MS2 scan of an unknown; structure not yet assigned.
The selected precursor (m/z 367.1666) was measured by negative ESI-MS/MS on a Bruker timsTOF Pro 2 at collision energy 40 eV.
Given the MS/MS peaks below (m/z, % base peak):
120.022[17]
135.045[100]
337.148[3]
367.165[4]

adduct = [M-H]-
neutral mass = 368.1736
formula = C21H24N2O4
rdbe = 11
smiles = c1cc(CNC(=O)c2ccc(C(=O)OC)cc2)ccc1CN1CCOCC1
